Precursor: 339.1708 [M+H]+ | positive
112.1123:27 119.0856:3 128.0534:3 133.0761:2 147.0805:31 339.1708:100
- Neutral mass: 338.1630
- Composition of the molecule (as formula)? C20H22N2O3
- Identify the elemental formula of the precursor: C20H23N2O3+
- Top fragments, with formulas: 147.0805 C10H11O+
- Product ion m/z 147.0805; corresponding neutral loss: C10H12N2O2
- Compound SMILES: CC(=O)OC(COc1cccc(C)c1)Cn1c(C)nc2ccccc21
- Which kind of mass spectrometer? Orbitrap ID-X
- Energy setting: 20% (normalized)
